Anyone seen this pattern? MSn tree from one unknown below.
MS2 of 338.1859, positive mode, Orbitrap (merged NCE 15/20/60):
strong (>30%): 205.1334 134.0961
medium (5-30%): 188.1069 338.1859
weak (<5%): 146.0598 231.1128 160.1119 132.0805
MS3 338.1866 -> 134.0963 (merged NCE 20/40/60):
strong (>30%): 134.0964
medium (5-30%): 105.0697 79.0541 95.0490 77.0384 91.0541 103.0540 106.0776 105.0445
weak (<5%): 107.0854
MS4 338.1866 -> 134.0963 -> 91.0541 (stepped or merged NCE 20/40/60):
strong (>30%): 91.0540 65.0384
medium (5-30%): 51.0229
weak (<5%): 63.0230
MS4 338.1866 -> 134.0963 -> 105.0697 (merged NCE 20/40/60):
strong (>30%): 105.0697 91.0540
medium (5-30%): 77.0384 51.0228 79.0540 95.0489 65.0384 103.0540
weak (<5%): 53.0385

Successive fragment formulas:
C20H24N3O2+ -(C11H12N2O2)-> C9H12N+ -(C2H5N)-> C7H7+
C20H24N3O2+ -(C11H12N2O2)-> C9H12N+ -(CH3N)-> C8H9+
Adduct	[M+H]+
Formula	C20H23N3O2
Smiles	c1(NC(=O)NC2CCN(c3ccc(C)c(C)c3)C2=O)ccccc1C
Name	3-[1-(3,4-DIMETHYLPHENYL)-2-OXOPYRROLIDIN-3-YL]-1-(2-METHYLPHENYL)UREA
